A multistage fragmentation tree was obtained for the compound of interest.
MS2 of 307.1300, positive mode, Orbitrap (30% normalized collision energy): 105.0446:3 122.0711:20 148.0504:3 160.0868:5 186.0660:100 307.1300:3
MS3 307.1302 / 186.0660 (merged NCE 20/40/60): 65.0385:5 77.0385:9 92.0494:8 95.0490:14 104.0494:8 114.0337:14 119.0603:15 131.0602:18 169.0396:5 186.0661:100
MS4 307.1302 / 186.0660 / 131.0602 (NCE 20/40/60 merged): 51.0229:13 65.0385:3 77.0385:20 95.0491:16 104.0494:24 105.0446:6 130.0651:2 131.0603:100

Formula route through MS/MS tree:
C16H15N6O+, minus C6H7N3 gives C10H8N3O+, minus C2HNO gives C8H7N2+
1. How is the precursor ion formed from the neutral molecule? [M+H]+
2. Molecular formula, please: C16H14N6O
3. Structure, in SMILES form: Nc1c(C(=O)NN=Cc2cccnc2)cnn1-c1ccccc1
